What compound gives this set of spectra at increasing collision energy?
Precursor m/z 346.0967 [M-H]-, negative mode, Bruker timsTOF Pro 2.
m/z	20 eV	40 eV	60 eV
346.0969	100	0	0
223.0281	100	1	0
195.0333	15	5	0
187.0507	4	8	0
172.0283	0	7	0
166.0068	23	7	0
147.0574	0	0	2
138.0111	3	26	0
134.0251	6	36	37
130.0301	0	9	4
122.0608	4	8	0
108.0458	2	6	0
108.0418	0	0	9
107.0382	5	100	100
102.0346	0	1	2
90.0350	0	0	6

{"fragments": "223.0281 C10H8ClN2O2-, 195.0333 C9H8ClN2O-, 166.0068 C8H5ClNO-, 138.0111 C7H5ClN-, 134.0251 C7H4NO2-", "formula": "C17H18ClN3O3", "smiles": "CNC(=O)c1ccc(Cl)c(NCC(=O)Nc2ccccc2OC)c1"}
